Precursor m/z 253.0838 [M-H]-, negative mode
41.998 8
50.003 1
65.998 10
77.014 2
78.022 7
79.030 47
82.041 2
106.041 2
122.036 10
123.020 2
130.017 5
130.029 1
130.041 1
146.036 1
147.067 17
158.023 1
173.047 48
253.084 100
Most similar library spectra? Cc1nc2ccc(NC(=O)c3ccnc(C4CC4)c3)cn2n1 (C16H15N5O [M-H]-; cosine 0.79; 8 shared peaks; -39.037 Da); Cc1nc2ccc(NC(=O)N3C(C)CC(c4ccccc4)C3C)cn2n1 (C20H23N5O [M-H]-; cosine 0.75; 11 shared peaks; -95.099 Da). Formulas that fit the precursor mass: C10H20FO2PS (+2.0 ppm), C12H10N6O (-2.1 ppm), C14H13F3O (-3.0 ppm), C10H19ClO5 (-4.0 ppm); 13 CHNOPSFCl formulas within 5 ppm. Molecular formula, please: C12H10N6O. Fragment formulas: 173.047 C8H5N4O-; 147.067 C7H7N4-; 122.036 C5H4N3O-; 79.030 C4H3N2-; 78.022 C4H2N2-; 41.998 CNO-. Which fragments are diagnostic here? 41.998 = cyanate. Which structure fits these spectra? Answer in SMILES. Cc1nc2ccc(NC(=O)c3cncnc3)cn2n1. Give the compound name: N-{2-methyl-[1,2,4]triazolo[1,5-a]pyridin-6-yl}pyrimidine-5-carboxamide. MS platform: Orbitrap ID-X, MSn scans merged into one pseudo-MS2. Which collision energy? merged NCE 20/40/45/60.
